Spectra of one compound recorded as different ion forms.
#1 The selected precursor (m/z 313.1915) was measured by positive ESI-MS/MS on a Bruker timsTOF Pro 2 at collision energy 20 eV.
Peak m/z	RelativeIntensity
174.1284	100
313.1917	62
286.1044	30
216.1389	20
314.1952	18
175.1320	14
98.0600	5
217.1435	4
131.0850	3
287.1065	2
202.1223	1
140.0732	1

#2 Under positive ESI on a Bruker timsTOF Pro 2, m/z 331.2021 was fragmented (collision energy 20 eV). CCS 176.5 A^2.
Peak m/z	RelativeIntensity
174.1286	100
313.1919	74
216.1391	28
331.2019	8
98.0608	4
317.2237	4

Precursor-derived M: 330.1948 from 313.1915 as [M+H-H2O]+; 330.1948 from 331.2021 as [M+H]+.
1. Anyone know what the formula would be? C19H26N2O3
2. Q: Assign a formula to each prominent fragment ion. from the [M+H]+ precursor, 313.1919 C19H25N2O2+; 216.1391 C14H18NO+; 174.1286 C12H16N+; 98.0608 C5H8NO+
3. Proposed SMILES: O=C1CCCC(CC(=O)N2CCC(c3ccccc3CO)CC2)N1
